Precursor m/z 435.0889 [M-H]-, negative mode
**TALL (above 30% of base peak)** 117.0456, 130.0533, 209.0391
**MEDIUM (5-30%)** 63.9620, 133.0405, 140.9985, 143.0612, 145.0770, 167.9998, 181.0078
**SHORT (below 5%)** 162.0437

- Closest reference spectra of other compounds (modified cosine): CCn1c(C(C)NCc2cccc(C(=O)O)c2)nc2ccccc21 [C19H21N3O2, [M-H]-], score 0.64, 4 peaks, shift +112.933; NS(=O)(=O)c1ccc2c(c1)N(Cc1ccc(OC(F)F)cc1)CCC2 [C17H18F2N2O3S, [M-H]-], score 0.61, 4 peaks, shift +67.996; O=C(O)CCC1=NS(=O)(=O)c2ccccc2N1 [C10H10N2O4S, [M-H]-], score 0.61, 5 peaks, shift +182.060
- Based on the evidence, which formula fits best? C19H21ClN4O4S
- Identify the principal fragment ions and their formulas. 209.0391 C9H9N2O2S-, 181.0078 C7H5N2O2S-, 145.0770 C9H9N2-, 143.0612 C9H7N2-, 133.0405 C7H5N2O-, 130.0533 C8H6N2-, 117.0456 C7H5N2-, 63.9620 O2S-
- SMILES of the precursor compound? COc1ccc(Cl)cc1NC(=O)NCCN1c2ccccc2N(C2CC2)S1(=O)=O
- MS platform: Orbitrap ID-X
- Collision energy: NCE 60%
